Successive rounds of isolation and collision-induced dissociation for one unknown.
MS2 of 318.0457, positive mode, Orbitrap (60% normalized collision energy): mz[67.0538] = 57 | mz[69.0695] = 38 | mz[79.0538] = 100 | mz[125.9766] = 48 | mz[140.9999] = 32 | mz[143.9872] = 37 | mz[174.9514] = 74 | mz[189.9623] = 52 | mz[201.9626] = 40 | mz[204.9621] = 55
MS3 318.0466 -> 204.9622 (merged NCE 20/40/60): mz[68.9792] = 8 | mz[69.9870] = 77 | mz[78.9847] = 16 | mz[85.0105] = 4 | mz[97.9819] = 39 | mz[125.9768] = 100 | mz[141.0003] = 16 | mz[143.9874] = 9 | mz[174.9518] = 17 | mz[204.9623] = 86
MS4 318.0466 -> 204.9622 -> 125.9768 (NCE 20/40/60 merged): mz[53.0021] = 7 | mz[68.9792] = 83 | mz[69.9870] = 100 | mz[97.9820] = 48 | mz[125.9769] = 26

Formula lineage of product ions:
C12H16NO5S2+ -(C6H11NO)-> C6H5O4S2+ -(CH3O2S)-> C5H2O2S+
1. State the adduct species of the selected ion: [M+H]+
2. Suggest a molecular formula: C12H15NO5S2
3. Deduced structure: COC(=O)c1sccc1S(=O)(=O)N1C2CCC1COC2
